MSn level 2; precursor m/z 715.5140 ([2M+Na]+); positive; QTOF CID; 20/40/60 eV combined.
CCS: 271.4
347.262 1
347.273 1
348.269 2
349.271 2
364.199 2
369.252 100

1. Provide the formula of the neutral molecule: C21H34N2O2
